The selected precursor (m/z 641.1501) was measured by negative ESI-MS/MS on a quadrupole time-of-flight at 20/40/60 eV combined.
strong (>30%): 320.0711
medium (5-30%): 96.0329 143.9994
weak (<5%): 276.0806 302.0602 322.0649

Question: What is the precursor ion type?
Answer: [2M-H]-
Question: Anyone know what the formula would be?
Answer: C14H15N3O4S
Question: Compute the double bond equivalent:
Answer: 9
Question: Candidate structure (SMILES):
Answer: Cc1ncc(S(=O)(=O)N2CC(CC(=O)O)c3ccccc32)[nH]1
Question: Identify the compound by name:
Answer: 2-{1-[(2-methyl-1H-imidazol-5-yl)sulfonyl]-2,3-dihydro-1H-indol-3-yl}acetic acid
